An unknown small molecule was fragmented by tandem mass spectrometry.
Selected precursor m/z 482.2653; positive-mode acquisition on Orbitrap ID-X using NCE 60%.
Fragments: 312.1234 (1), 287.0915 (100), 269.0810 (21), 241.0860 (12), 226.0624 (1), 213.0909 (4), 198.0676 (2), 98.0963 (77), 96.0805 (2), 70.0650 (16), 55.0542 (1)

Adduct [M+H]+ -> M = 482.2653 - 1.0073 = 481.2580 Da
Filtering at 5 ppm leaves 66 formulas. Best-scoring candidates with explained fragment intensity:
C18H37FN7O5P +0.5 ppm, 98%
C20H35N9O3S -0.7 ppm, 100%
C27H35N3O5 +0.7 ppm, 100%
C25H37F2N3O2S +1.2 ppm, 100%
C22H36ClN7O3 +2.5 ppm, 94%
Rather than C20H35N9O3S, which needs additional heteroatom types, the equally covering C27H35N3O5 is selected (+0.7 ppm, RDBE 12).
Candidate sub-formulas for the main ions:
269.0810 C16H13O4+, loss of C11H23N3O
241.0860 C15H13O3+, loss of C12H23N3O2
213.0909 C14H13O2+, loss of C13H23N3O3
98.0963 C6H12N+, loss of C21H24N2O5
70.0650 C4H8N+, loss of C23H28N2O5
Substructures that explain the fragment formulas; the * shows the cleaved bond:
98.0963 *C1CCCN(C)C1
We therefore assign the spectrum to CCC(=O)N1CCOc2c(cc(-c3cc(OC)cc(OC)c3)cc2C(=O)NC2CCCN(C)C2)C1, a compound of formula C27H35N3O5.
